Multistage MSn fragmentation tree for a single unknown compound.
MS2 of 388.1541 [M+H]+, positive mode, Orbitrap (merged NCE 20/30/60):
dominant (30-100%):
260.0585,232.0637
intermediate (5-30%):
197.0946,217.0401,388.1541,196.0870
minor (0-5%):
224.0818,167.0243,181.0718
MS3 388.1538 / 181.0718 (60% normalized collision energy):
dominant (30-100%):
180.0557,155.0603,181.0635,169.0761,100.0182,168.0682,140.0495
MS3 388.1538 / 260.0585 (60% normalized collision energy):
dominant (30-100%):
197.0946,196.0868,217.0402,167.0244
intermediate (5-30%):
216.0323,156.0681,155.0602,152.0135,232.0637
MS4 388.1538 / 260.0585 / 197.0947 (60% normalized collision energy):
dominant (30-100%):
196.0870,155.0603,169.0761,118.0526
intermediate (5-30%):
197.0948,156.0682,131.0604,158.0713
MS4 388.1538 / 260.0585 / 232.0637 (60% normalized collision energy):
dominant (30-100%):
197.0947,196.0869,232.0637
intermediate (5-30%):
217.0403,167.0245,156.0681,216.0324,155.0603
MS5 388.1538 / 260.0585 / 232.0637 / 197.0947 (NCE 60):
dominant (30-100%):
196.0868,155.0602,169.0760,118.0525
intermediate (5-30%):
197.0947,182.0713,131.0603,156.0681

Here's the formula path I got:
C19H23ClN5O2+, minus C6H12N2O gives C13H11ClN3O+, minus CClO gives C12H11N3+
C19H23ClN5O2+, minus C6H12N2O gives C13H11ClN3O+, minus CO gives C12H11ClN3+, minus Cl gives C12H11N3+
{"formula": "C19H22ClN5O2", "smiles": "n1c(C)cc(C)nc1Nc1ccc(Cl)c(C(=O)N(C)C2CCN(C)C2=O)c1"}
